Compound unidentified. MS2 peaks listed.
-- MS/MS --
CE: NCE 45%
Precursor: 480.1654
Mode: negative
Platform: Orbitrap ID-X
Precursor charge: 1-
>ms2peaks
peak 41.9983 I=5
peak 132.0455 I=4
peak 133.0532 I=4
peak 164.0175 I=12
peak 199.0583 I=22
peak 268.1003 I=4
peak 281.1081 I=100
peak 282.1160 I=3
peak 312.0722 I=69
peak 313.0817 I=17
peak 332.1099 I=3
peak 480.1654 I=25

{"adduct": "[M-H]-", "formula": "C27H31NO3S2", "smiles": "CCCCCCS(=O)(=O)NC(=O)c1ccc(CSCc2ccc(-c3ccccc3)cc2)cc1"}
